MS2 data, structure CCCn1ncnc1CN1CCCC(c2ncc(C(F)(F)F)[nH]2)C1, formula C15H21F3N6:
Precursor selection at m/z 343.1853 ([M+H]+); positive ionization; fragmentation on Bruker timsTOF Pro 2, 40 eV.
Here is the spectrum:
96.0817;5
163.0483;28
189.0644;10
232.1065;100
